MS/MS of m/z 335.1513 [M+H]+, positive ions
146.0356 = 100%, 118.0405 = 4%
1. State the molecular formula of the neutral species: C19H18N4O2
2. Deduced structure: O=C(c1cnn2cccnc12)N1CCCC2(C1)OCc1ccccc12
3. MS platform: Bruker timsTOF Pro 2
4. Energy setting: 40 eV
5. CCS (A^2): 176.2
